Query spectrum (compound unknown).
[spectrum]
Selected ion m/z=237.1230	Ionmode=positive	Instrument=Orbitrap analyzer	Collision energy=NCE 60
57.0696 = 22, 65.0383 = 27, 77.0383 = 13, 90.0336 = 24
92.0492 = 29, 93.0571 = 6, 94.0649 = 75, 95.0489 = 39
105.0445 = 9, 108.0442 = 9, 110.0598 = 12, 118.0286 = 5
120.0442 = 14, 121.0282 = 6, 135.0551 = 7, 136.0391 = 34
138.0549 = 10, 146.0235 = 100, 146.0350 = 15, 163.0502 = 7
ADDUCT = [M+H]+
FRAGMENTS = 146.0235 C8H4NO2+, 136.0391 C7H6NO2+, 95.0489 C6H7O+, 94.0649 C6H8N+, 92.0492 C6H6N+
FORMULA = C12H16N2O3
RDBE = 6
GROUPS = carboxylic acid; urea; benzene ring
NAME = 3-[(tert-butylcarbamoyl)amino]benzoic acid
SMILES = CC(C)(C)NC(=O)Nc1cccc(C(=O)O)c1
